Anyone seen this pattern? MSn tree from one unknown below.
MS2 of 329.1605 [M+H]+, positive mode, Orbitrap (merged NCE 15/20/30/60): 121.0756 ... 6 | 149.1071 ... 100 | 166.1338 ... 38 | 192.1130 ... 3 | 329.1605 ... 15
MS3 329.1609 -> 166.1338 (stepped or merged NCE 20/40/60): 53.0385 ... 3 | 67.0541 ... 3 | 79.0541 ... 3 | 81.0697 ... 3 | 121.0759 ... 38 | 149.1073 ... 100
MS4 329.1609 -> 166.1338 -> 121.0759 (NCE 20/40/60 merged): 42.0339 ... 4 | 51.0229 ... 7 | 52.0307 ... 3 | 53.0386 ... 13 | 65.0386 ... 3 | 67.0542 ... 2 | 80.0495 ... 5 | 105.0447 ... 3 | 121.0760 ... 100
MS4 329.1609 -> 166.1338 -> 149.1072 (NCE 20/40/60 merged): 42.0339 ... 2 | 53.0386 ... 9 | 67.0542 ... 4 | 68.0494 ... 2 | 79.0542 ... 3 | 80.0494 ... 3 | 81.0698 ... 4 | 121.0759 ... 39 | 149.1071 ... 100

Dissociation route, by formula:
C17H21N4O3+ -(C8H5NO3)-> C9H16N3+ -(C2H7N)-> C7H9N2+
C17H21N4O3+ -(C8H5NO3)-> C9H16N3+ -(H3N)-> C9H13N2+
{"formula": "C17H20N4O3", "smiles": "O1COc2cc(NC(=O)NCc3nn(C)c4c3CCCC4)ccc21"}
